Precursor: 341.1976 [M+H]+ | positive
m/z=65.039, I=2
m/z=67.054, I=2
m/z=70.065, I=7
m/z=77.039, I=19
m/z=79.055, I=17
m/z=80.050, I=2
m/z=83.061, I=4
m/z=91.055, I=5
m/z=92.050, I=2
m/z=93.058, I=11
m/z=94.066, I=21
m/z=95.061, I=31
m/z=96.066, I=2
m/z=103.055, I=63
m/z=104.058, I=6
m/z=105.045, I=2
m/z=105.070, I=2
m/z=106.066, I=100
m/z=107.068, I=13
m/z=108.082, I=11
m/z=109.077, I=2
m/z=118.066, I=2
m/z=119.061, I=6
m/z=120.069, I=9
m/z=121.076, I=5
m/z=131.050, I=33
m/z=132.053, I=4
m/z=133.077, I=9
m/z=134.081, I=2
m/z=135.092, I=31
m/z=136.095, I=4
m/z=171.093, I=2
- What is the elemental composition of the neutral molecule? C19H24N4O2
- Telltale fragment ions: 77.039 = phenyl
- how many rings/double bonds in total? 10
- Structure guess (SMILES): CC(=O)NC(CC(=O)N1CCCC1c1cnn(C)c1)c1ccccc1
- MS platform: Bruker timsTOF Pro 2
- CE: 60 eV
- Collision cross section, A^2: 176.8
